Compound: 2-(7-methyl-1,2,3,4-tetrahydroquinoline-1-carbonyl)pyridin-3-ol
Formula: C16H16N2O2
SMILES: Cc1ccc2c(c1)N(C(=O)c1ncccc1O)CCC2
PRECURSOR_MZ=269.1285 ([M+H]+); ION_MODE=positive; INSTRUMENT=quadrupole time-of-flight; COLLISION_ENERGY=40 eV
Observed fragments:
strong (>30%): 94.0295 [C5H4NO+] 120.0813 [C8H10N+] 148.1127 [C10H14N+]
medium (5-30%): 122.0243 [C6H4NO2+] 146.0970 [C10H12N+] 147.1045 [C10H13N+]
weak (<5%): 112.0400
CCS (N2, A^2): 157.0
